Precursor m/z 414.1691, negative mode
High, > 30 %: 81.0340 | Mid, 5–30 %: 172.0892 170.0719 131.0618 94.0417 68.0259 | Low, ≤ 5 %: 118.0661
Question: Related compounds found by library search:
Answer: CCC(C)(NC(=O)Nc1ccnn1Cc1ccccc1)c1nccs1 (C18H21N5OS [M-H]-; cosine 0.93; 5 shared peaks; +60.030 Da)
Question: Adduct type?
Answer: [M-H]-
Question: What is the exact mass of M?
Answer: 415.1757
Question: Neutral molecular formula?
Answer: C22H21N7O2
Question: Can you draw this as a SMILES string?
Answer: O=C(NCc1ccc(Cn2cncn2)cc1)C(=O)Nc1ccnn1Cc1ccccc1
Question: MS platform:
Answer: Bruker timsTOF Pro 2
Question: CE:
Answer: 60 eV
Question: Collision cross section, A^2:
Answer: 208.6
